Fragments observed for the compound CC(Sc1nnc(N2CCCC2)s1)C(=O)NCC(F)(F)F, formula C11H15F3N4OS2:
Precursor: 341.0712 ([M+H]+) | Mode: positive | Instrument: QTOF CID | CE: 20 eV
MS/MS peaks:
96.056(4%)
138.103(6%)
166.099(5%)
186.016(3%)
188.031(3%)
214.048(6%)
242.042(100%) <C9H12N3OS2+>
341.071(85%) <C11H16F3N4OS2+>
CCS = 172.5
